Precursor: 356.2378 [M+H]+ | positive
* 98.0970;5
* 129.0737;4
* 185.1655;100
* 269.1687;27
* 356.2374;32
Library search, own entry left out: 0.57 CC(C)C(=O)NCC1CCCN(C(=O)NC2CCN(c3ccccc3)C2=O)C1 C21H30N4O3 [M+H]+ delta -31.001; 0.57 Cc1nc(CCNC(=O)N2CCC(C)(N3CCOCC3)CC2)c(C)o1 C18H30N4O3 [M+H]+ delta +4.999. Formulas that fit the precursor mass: C15H32ClF2N5 (-2.6 ppm), C16H27F2N7 (+2.6 ppm), C18H33N3O2S (+3.3 ppm), C15H29N7O3 (-7.5 ppm), C18H30FN3O3 (+9.6 ppm); 24 CHNOPSFCl formulas within 10 ppm. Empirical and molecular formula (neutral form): C18H33N3O2S. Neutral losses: C4H9NO (morpholine) to 269.1687. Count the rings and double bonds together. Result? 4. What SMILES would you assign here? CSCC1(CCNC(=O)N2CCCCC2CN2CCOCC2)CC1. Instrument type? Bruker timsTOF Pro 2. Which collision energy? 20 eV.
